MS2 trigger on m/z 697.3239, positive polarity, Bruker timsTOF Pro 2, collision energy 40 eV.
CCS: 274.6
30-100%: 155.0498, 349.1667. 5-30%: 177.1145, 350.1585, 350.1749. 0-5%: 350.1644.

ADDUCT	[2M+H]+
FORMULA	C20H20N4O2
SMILES	O=C(Nc1cn[nH]c1)C1CCN(C(=O)c2cccc3ccccc23)CC1
NAME	1-(naphthalene-1-carbonyl)-N-(1H-pyrazol-4-yl)piperidine-4-carboxamide
